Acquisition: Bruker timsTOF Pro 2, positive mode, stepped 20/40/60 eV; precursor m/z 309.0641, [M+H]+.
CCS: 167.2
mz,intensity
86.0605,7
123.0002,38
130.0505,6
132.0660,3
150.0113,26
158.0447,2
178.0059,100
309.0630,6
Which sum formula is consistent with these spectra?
C14H13ClN2O4
Structure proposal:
O=C(O)C1CN(C(=O)c2cc3cc(Cl)ccc3[nH]2)CCO1
